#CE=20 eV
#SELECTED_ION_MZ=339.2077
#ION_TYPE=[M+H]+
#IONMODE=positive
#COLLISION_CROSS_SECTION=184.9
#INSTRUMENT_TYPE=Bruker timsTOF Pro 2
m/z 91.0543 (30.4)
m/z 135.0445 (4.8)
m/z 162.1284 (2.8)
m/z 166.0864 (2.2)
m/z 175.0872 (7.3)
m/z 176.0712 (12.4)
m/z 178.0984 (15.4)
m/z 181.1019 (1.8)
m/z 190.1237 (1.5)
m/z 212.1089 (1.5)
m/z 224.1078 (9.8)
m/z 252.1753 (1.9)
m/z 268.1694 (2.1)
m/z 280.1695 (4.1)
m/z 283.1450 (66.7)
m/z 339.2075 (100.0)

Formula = C21H26N2O2
Smiles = CCC(C)N(Cc1ccccc1)C(=O)c1ccc(CNC(C)=O)cc1
